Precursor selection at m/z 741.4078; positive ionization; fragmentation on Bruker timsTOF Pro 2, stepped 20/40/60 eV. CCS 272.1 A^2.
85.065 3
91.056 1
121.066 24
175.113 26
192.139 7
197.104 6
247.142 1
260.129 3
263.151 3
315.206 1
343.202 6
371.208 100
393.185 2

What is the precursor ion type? [2M+H]+
MONOISOTOPIC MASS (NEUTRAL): 370.2005
State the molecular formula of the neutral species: C20H26N4O3
What's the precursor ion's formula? C40H53N8O6+
What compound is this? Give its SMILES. COc1ccccc1C1(CNC(=O)c2cn(CC3(C)COC3)nn2)CCC1
